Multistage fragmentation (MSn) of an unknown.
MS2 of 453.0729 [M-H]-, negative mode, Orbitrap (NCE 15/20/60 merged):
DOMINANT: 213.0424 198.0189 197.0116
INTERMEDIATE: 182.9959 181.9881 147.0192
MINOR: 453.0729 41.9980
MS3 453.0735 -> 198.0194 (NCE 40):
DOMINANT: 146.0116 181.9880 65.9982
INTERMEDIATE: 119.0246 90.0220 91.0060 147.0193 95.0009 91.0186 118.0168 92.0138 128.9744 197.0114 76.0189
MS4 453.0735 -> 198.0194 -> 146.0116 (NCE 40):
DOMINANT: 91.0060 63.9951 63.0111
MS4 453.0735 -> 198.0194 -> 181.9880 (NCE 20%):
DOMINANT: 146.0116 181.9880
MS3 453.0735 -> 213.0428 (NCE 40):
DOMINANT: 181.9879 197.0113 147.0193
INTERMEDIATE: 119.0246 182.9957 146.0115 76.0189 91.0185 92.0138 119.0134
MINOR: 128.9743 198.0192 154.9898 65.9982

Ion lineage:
C19H19Cl2N4O5- -(C10H9ClN2O3)-> C9H10ClN2O2-
FORMULA: C19H20Cl2N4O5
SMILES: c1c(C=NNC(=O)NN=Cc2cc(Cl)c(OC)c(OC)c2)cc(OC)c(OC)c1Cl
